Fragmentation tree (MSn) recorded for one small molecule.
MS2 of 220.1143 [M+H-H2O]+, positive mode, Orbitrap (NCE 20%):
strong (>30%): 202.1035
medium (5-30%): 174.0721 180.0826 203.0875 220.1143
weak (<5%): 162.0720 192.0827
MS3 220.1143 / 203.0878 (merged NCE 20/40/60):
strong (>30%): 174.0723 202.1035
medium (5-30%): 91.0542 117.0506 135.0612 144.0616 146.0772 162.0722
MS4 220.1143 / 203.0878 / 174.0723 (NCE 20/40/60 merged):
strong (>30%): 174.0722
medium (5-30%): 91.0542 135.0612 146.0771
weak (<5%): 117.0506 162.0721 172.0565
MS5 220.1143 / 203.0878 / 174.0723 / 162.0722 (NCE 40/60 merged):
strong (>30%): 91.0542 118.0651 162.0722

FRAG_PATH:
C11H15BNO3+, minus H3N gives C11H12BO3+
{"formula": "C11H16BNO4", "smiles": "NCC1OB(O)c2c(OCCCO)cccc21", "name": "Epetraborole"}
